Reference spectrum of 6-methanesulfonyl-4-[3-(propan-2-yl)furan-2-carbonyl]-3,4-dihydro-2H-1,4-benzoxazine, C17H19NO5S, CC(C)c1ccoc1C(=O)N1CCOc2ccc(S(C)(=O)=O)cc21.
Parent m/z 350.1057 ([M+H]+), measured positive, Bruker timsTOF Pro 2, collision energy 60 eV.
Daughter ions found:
High (over 30%): 77.039 [C6H5+] 79.054 [C6H7+] 81.070 [C6H9+] 91.055 [C7H7+] 105.058 [C7H7N+] 109.029 109.065 [C7H9O+] 119.037 [C7H5NO+] 133.053 [C8H7NO+] 137.060 [C8H9O2+]
Mid (5 to 30%): 95.013 [C5H3O2+] 104.050 [C7H6N+]
